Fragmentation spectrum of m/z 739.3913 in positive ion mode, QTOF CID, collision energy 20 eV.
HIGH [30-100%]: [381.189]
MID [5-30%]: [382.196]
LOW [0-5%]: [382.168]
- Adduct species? [2M+Na]+
- Neutral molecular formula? C19H26N4O3
